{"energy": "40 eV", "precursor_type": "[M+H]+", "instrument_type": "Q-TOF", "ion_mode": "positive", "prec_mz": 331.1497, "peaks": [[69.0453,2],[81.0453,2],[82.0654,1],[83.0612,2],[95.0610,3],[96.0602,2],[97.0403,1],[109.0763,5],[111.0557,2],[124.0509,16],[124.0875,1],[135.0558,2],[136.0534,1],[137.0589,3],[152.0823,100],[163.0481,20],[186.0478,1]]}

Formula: C13H17F3N6O
Smiles: CCc1nn(C)cc1NC(=O)NCc1cc(C(F)(F)F)nn1C
